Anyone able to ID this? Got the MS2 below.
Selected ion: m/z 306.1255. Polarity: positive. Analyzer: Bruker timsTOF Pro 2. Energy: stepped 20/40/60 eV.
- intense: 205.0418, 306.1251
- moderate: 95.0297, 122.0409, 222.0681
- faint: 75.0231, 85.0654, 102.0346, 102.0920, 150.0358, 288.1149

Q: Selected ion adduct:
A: [M+H]+
Q: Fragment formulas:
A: 222.0681 C10H9FN3O2+; 205.0418 C10H6FN2O2+; 95.0297 C6H4F+
Q: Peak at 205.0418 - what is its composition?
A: C10H6FN2O2+
Q: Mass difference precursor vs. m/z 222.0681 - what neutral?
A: C5H8O
Q: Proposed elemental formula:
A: C15H16FN3O3
Q: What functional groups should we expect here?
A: amide; phenol; benzene ring; pyrazole; aryl fluoride
Q: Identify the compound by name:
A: 1-(2-fluorophenyl)-4-hydroxy-N-[(oxolan-2-yl)methyl]-1H-pyrazole-3-carboxamide
Q: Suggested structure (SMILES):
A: O=C(NCC1CCCO1)c1nn(-c2ccccc2F)cc1O
